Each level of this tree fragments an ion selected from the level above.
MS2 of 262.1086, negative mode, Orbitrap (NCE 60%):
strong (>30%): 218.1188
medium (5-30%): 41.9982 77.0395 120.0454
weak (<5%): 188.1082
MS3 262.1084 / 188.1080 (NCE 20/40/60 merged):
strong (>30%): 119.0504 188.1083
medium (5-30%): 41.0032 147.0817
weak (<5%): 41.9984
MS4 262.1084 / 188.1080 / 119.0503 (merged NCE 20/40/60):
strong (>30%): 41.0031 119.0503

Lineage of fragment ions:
C14H16NO4-, minus C2H2O3 gives C12H14NO-
Ion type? [M-H]-
Formula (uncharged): C14H17NO4
Inferred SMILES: CC1(C)OCCC1NC(=O)c1ccc(C(=O)O)cc1
